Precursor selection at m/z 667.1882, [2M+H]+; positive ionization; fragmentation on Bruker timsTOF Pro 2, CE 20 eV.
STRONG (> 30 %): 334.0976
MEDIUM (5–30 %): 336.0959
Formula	C14H15N5O3S
Precursor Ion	C28H31N10O6S2+
